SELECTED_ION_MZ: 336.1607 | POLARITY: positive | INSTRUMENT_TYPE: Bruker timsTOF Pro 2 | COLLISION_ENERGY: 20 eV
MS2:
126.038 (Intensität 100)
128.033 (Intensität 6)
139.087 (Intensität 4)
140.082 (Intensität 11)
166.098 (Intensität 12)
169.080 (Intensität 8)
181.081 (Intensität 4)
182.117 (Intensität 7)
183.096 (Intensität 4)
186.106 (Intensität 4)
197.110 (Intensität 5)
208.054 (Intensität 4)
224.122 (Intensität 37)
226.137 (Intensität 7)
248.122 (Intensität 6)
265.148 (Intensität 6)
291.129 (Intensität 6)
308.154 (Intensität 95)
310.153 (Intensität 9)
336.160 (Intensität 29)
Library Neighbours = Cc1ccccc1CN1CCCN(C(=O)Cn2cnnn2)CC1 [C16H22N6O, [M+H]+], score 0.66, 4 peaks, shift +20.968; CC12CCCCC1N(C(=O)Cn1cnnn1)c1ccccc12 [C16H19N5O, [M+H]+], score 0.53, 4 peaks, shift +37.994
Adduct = [M+H]+
Candidate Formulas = C14H21N7OS (+1.8 ppm), C13H25F4NO2S (-2.4 ppm), C12H23FN5O3P (+3.5 ppm), C13H25N3O5S (+5.8 ppm), C14H26FN3OS2 (+9.8 ppm); 41 CHNOPSFCl formulas within 10 ppm
Formula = C14H21N7OS
Precursor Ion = C14H22N7OS+
Fragments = 248.122 C13H18N3S+; 226.137 C11H20N3S+; 224.122 C11H18N3S+; 169.080 C8H13N2S+; 126.038 C6H8NS+
Smiles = CCc1nc(CN2CCCN(C(=O)Cn3cnnn3)CC2)cs1
